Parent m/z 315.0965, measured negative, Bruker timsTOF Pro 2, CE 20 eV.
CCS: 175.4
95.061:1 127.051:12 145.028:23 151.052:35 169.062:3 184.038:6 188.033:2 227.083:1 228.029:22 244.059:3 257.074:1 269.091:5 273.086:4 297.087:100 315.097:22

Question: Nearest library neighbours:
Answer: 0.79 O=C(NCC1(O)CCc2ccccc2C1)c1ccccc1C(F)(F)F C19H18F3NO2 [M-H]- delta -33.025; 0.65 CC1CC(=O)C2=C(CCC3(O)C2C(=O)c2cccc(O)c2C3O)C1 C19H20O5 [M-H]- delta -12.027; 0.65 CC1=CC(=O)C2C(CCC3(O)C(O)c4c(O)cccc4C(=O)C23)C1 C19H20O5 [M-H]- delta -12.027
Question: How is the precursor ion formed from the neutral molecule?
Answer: [M-H]-
Question: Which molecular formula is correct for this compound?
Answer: C14H15F3N2O3
Question: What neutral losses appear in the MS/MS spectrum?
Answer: H2O (water) to 297.087
Question: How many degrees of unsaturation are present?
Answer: 7
Question: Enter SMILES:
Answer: C1N(C(=O)CNC(=O)c2ccccc2C(F)(F)F)CC1(C)O
